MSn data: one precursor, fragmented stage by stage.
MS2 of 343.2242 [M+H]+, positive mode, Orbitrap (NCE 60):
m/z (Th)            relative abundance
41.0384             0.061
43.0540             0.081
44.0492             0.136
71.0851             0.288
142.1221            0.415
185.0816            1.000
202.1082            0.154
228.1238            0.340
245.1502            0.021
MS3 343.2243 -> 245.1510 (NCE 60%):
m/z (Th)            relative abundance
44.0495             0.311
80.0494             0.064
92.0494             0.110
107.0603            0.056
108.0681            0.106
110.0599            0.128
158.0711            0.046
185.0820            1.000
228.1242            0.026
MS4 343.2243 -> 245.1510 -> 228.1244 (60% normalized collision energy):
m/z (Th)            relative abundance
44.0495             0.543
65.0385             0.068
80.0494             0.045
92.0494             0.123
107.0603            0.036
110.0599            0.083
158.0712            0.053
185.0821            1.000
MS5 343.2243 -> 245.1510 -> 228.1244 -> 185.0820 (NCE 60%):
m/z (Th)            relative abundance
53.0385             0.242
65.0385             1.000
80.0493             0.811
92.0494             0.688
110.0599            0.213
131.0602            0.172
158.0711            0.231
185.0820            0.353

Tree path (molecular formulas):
C18H27N6O+ -(C6H10O)-> C12H17N6+ -(H3N)-> C12H14N5+ -(C2H5N)-> C10H9N4+
Molecular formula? C18H26N6O
Proposed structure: CCC(CC)C(=O)NCCNc1ccc(Nc2cccc(C)n2)nn1
